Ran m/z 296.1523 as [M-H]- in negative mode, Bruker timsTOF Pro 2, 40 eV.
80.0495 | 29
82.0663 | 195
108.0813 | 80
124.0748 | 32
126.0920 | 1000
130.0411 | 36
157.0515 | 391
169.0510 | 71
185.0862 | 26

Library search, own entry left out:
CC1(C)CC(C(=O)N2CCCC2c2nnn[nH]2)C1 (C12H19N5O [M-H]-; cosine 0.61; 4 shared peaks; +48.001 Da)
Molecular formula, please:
C16H19N5O
Major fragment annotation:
157.0515 C8H5N4-; 126.0920 C7H12NO-; 82.0663 C5H8N-
Annotation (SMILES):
C(CNc1nc2ccccn2c1C#N)C(=O)NC1CCCC1
Which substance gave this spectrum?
3-({3-cyanoimidazo[1,2-a]pyridin-2-yl}amino)-N-cyclopentylpropanamide
